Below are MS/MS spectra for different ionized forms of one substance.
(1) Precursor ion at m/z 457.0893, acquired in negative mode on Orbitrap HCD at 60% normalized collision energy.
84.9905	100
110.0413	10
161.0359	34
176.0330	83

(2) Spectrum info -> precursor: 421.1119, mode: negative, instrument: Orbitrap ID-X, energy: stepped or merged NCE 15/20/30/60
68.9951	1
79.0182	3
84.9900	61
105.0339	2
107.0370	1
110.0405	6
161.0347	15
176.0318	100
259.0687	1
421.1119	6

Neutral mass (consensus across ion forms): 422.1199 from 457.0893 as [M+Cl]-, 422.1192 from 421.1119 as [M-H]-
Elemental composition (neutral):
C19H17F3N4O4
Peak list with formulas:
from the [M-H]- precursor, 84.9900 CF3O-
Suggested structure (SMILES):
O=C(NCCCn1nc(-c2ccco2)ccc1=O)Nc1ccc(OC(F)(F)F)cc1
